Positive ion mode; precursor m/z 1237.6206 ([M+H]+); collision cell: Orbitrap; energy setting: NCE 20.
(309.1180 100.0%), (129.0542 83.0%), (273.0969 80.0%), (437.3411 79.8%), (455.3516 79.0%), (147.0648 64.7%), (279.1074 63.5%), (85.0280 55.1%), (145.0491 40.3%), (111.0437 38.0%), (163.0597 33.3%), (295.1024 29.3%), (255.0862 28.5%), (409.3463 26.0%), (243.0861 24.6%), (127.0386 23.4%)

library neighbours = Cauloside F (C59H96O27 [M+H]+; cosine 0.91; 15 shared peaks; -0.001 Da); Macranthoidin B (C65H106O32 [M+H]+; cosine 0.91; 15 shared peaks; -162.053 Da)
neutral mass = 1236.6139
formula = C59H96O27
precursor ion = C59H97O27+
fragments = 309.1180 C12H21O9+; 273.0969 C12H17O7+; 129.0542 C6H9O3+
class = Prenol lipids
smiles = OC1C(COC2OC(CO)C(O)C(O)C2O)OC(OC(=O)C23CCC(C)(C)CC2C2=CCC4C5(C)CCC(OC6OCC(O)C(O)C6OC6OC(C)C(O)C(OC7OC(CO)C(O)C(O)C7O)C6O)C(C)(CO)C5CCC4(C)C2(C)CC3)C(O)C1O
name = Macranthoidin A
main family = Caprifoliaceae
